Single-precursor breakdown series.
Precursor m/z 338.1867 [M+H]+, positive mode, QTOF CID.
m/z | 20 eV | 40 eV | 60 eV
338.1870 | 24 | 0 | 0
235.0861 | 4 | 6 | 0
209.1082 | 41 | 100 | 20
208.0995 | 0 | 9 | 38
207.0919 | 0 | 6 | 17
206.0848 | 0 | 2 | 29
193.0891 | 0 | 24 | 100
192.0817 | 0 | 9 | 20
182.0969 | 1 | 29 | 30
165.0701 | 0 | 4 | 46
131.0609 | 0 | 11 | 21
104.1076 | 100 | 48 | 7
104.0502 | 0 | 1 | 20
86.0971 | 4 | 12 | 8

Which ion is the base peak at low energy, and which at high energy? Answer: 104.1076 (C5H14NO+) and 193.0891 (C14H11N+), respectively.
fragments: 209.1082 C14H13N2+; 208.0995 C14H12N2+; 207.0919 C14H11N2+; 206.0848 C14H10N2+; 193.0891 C14H11N+; 192.0817 C14H10N+; 131.0609 C8H7N2+; 104.1076 C5H14NO+
formula: C20H23N3O2
smiles: CCN(C(=O)Nc1c(-c2ccccc2)[nH]c2ccccc12)C(C)CO
name: 3-ethyl-3-[(2R)-1-hydroxypropan-2-yl]-1-(2-phenyl-1H-indol-3-yl)urea
